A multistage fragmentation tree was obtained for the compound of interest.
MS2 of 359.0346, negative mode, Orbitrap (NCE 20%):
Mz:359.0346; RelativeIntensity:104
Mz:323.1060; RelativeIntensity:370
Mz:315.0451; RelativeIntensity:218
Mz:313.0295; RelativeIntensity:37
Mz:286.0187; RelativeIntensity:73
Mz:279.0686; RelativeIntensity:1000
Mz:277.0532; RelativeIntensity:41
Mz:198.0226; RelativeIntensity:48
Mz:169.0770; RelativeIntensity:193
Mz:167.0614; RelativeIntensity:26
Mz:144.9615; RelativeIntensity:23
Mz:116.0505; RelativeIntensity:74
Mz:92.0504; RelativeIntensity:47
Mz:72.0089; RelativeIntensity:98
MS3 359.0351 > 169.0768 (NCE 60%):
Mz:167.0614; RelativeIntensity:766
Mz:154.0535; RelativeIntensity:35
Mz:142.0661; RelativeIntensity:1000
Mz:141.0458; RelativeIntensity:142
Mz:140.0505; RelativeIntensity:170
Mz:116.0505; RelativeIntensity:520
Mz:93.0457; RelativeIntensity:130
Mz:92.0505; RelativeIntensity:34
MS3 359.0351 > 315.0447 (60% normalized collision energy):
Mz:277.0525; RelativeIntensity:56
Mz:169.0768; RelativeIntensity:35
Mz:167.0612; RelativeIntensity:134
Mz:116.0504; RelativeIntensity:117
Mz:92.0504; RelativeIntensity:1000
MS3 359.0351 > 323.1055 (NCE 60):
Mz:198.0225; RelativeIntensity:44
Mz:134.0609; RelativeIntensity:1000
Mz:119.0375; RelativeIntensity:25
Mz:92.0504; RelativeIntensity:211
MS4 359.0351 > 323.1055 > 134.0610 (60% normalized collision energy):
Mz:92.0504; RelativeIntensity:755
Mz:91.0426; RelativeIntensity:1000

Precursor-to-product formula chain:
C18H13Cl2N2O2- -(C7H4Cl2O2)-> C11H9N2-
C18H13Cl2N2O2- -(CO2)-> C17H13Cl2N2-
How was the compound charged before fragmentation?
[M-H]-
Top-ranked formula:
C18H14Cl2N2O2
Class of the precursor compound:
Alkaloids and derivatives > Harmala alkaloids
Which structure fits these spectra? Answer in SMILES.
N1C(C(=O)O)Cc2c([nH]c3ccccc23)C1c1ccc(Cl)cc1Cl
Identify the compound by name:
GNF-Pf-4188
